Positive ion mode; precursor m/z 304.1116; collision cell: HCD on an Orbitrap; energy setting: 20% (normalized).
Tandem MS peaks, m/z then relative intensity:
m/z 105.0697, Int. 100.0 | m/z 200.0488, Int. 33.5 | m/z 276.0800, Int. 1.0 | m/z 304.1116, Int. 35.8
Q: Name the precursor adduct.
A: [M+H]+
Q: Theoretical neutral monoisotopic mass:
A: 303.1041
Q: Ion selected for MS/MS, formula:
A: C15H18N3O2S+
Q: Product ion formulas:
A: 200.0488 C7H10N3O2S+; 105.0697 C8H9+
Q: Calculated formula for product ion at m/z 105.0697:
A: C8H9+
Q: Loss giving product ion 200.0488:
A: C8H8
Q: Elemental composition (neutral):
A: C15H17N3O2S
Q: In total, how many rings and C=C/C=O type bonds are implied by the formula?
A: 9
Q: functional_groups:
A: ester; thioether; benzene ring; pyrimidine
Q: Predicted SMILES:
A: c1(SCc2ccc(C)cc2)ncc(C(=O)OCC)c(N)n1
